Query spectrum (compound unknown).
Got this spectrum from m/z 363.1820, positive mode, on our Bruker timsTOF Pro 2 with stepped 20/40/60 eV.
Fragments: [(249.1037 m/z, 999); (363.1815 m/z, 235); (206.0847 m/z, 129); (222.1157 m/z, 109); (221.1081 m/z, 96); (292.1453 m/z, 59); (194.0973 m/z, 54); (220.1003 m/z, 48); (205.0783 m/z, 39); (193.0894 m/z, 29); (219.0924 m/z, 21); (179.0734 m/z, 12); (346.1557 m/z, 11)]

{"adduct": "[M+H]+", "formula": "C21H22N4O2", "smiles": "Cc1ccc(C)c(-n2cnc3cc(C(=O)NC4CC(C(N)=O)C4)ccc32)c1"}
